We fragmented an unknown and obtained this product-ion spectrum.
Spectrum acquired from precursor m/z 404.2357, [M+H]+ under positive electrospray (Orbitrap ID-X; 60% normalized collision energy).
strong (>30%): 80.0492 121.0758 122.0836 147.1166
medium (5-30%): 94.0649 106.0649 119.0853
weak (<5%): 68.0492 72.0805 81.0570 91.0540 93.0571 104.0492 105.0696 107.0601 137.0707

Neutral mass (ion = [M+H]+): 404.2357 - 1.0073 = 403.2284 Da.
Taking C22H33N3O2S from the 35 candidates at 5 ppm (-2.3 ppm error, RDBE 8).
Fragment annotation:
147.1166 C11H15+, loss of C11H19N3O2S
122.0836 C7H10N2+, loss of C15H24NO2S
121.0758 C7H9N2+, loss of C15H25NO2S
107.0601 C6H7N2+, loss of C16H27NO2S
106.0649 C7H8N+, loss of C15H26N2O2S
94.0649 C6H8N+, loss of C16H26N2O2S
80.0492 C5H6N+, loss of C17H28N2O2S
Structural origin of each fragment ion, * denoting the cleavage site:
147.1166 *c1c(C)c(C)c(C)c(C)c1C
122.0836 *NCC(*)c1cccn1C
121.0758 *NCC(*)c1cccn1C
106.0649 *CC(*)c1cccn1C
Note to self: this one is Cc1c(C)c(C)c(S(=O)(=O)NCC(c2cccn2C)N2CCCC2)c(C)c1C, C22H33N3O2S.
